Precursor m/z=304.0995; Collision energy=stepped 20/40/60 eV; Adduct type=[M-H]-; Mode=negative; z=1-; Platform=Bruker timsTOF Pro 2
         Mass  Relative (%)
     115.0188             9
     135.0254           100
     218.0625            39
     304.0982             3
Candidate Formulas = C16H16FNO4 (+1.4 ppm), C14H18F3NOS (+2.2 ppm), C10H21ClFNO6 (+8.6 ppm), C11H22F3NOS2 (-8.9 ppm); 44 CHNOPSFCl formulas within 10 ppm
Formula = C16H16FNO4
Precursor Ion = C16H15FNO4-
Fragments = 218.0625 C12H9FNO2-; 135.0254 C8H4FO-; 115.0188 C8H3O-
Smiles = CC(CN(C(=O)c1cc2cc(F)ccc2o1)C1CC1)C(=O)O
